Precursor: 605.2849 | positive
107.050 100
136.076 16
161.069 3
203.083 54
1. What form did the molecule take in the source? [2M+H]+
2. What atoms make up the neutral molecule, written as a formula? C15H18N4O3
3. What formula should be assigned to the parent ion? C30H37N8O6+
4. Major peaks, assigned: 203.083 C11H11N2O2+, 161.069 C9H9N2O+, 136.076 C8H10NO+, 107.050 C7H7O+
5. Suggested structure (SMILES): COc1ccccc1C(NC(=O)NC1CC1)c1noc(C)n1
6. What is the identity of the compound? 3-cyclopropyl-1-[(2-methoxyphenyl)(5-methyl-1,2,4-oxadiazol-3-yl)methyl]urea
7. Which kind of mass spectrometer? Bruker timsTOF Pro 2
8. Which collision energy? 60 eV
9. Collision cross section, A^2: 245.6
